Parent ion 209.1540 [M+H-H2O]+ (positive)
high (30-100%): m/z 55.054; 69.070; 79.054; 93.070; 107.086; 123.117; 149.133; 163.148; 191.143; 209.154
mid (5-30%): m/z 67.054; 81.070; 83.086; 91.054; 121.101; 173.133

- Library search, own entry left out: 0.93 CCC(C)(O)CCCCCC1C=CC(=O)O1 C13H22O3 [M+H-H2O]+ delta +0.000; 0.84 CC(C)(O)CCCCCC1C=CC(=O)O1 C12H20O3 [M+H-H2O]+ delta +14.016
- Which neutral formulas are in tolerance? C13H22O3 (+1.7 ppm)
- Empirical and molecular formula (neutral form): C13H22O3
- Main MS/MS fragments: 191.143 C13H19O+; 163.148 C12H19+; 55.054 C4H7+
- What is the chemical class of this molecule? Lipids and lipid-like molecules > Fatty Acyls > Fatty alcohols
- What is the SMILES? C(C)(O)C(C)CCCCCC1C=CC(=O)O1
- Name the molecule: (2S)-2-[(6S)-7-hydroxy-6-methyloctyl]-2H-furan-5-one
- Instrument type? Orbitrap ID-X
- CE: stepped or merged NCE 15/20/60
